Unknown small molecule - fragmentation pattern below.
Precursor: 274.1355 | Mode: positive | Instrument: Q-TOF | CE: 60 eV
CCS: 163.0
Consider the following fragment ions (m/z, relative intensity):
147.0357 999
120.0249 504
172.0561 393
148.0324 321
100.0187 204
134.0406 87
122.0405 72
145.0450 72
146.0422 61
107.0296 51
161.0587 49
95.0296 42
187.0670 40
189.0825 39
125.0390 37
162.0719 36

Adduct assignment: [M+H]+
neutral_monoisotopic_mass: 273.1277
Molecular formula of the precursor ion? C15H17FN3O+
Write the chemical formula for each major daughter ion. 172.0561 C11H7FN+; 147.0357 C8H4FN2+; 146.0422 C9H5FN+; 145.0450 C10H6F+; 134.0406 C8H5FN+; 122.0405 C7H5FN+; 120.0249 C7H3FN+; 100.0187 C7H2N+
Looking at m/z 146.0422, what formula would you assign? C9H5FN+
If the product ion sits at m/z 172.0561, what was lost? C4H10N2O
Empirical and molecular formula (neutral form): C15H16FN3O
How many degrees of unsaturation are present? 9
Which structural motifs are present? amide, aniline nitrogen, nitrile, benzene ring, pyrrolidine, aryl fluoride
Which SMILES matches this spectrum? N#Cc1cc(F)ccc1N1CCCC1C(=O)NC1CC1
